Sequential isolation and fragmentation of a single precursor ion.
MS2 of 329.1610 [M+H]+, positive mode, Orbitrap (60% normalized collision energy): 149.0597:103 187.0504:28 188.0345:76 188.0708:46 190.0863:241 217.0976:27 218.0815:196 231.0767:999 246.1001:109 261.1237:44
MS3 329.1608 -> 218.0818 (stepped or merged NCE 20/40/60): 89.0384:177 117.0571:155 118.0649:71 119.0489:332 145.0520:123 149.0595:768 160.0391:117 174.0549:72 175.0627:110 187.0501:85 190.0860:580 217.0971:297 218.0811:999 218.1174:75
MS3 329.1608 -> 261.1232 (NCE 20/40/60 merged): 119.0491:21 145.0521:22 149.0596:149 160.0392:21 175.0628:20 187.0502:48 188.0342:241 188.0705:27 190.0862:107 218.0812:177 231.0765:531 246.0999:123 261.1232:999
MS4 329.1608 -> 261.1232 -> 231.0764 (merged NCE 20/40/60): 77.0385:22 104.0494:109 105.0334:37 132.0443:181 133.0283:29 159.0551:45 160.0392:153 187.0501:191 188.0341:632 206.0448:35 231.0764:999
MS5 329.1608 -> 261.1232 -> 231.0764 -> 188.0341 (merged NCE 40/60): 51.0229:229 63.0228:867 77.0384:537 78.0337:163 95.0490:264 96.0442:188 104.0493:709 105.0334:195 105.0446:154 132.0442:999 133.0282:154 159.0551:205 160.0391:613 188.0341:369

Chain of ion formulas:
C17H21N4O3+ -(C5H9N3)-> C12H12NO3+
C17H21N4O3+ -(C3H4N2)-> C14H17N2O3+ -(C2H6)-> C12H11N2O3+ -(C2H5N)-> C10H6NO3+
Q: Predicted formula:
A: C17H20N4O3
Q: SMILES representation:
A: COc1ccc(OC)c2c1cc(C(=O)NCCn1ccnc1)n2C
